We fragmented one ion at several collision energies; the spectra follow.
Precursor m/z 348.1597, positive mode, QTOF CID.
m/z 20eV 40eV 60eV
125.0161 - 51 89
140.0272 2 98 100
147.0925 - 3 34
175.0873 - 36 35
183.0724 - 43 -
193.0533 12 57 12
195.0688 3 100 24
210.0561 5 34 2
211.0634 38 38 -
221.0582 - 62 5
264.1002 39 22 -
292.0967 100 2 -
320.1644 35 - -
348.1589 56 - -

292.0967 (C13H15ClN5O+) dominates at low energy and 140.0272 (C7H7ClN+) at high energy.
adduct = [M+H]+
formula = C17H22ClN5O
smiles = CC(C)(C)n1cc(CN2CCNC(=O)C2c2ccccc2Cl)nn1
